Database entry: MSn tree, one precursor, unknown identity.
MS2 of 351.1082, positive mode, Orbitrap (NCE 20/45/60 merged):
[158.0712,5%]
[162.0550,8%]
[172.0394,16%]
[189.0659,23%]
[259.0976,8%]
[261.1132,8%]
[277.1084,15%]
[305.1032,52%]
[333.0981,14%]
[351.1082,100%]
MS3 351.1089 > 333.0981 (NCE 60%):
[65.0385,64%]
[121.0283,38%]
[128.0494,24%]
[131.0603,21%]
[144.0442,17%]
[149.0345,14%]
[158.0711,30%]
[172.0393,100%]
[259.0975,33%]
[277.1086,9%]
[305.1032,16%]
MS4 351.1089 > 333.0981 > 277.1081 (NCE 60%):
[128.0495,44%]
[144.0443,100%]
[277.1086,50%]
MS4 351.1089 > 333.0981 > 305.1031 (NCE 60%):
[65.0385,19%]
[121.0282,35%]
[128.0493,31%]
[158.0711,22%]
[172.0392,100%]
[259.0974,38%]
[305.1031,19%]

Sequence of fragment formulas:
C18H15N4O4+ -(H2O)-> C18H13N4O3+ -(C2O2)-> C16H13N4O+
C18H15N4O4+ -(H2O)-> C18H13N4O3+ -(CO)-> C17H13N4O2+
Q: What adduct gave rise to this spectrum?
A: [M+H]+
Q: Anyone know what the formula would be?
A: C18H14N4O4
Q: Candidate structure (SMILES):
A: OC(=O)c1cccc(Nc2ccnc(Nc3cccc(C(=O)O)c3)n2)c1
